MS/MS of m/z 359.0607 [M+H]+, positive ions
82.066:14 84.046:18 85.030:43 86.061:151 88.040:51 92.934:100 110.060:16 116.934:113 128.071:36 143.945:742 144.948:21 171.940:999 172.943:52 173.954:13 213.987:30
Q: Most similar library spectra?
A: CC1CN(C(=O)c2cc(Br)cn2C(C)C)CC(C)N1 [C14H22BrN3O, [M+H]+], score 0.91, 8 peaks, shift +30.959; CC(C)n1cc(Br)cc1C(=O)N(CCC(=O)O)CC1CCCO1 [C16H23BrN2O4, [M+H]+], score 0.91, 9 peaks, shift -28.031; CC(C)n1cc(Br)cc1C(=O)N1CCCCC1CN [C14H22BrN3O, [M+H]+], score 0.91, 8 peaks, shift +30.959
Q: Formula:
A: C14H19BrN2O4
Q: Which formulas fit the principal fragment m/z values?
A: 171.940 C5H3BrNO+, 143.945 C4H3BrN+, 86.061 C4H8NO+
Q: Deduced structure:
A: Brc1cc(C(=O)N2CCOC(CC(=O)O)C2)n(C(C)C)c1
Q: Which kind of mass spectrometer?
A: Bruker timsTOF Pro 2
Q: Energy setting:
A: 60 eV
Q: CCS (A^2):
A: 173.7
